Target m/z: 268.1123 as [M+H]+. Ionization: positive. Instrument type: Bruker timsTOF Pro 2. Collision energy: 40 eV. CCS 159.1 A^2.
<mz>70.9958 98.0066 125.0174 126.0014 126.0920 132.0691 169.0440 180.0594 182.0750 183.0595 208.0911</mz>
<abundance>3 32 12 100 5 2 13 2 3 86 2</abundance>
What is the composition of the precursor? C12H18N3O2S+
Loss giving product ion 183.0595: C4H7NO
Which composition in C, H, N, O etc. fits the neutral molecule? C12H17N3O2S
Index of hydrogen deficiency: 6
Which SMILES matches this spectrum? CCC1C(=O)N(C)CCN1C(=O)c1cc(C)sn1
